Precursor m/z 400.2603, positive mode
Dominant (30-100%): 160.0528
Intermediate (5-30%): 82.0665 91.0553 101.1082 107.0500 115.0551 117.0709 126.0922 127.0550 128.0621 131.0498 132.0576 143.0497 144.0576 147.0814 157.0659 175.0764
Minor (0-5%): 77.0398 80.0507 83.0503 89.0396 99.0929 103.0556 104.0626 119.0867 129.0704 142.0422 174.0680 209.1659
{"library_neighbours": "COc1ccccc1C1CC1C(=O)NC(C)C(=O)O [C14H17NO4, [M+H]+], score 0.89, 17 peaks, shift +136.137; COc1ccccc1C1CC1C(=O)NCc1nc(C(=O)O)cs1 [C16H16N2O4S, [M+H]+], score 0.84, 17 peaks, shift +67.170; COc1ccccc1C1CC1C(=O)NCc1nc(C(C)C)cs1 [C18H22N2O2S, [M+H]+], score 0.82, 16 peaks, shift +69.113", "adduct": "[M+H]+", "formula": "C23H33N3O3", "fragments": "147.0814 C10H11O+; 131.0498 C9H7O+; 91.0553 C7H7+", "diagnostic_ions": "91.0553 = benzyl/tropylium", "smiles": "COc1ccccc1C1CC1C(=O)N1CCC(CC(=O)N2CCN(C)CC2)CC1", "instrument": "Bruker timsTOF Pro 2", "collision_energy": "60 eV", "ccs": "192.2"}
